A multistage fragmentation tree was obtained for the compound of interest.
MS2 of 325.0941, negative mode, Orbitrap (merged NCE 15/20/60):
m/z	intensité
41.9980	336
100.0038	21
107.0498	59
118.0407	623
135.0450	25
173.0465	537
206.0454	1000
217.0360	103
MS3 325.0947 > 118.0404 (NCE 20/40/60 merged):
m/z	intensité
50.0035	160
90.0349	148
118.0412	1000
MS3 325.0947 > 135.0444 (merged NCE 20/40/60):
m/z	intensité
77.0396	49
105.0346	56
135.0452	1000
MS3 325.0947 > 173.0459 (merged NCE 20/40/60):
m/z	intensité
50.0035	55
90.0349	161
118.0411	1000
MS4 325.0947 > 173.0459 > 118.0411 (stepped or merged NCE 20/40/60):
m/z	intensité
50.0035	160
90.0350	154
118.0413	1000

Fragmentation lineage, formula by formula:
C16H13N4O4- -(C10H9NO4)-> C6H4N3-
C16H13N4O4- -(C8H6N4O2)-> C8H7O2-
C16H13N4O4- -(C8H8O3)-> C8H5N4O- -(C2HNO)-> C6H4N3-
{"adduct": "[M-H]-", "formula": "C16H14N4O4", "smiles": "c1ccc(COC(=O)NC(C(=O)O)n2nnc3ccccc32)cc1"}
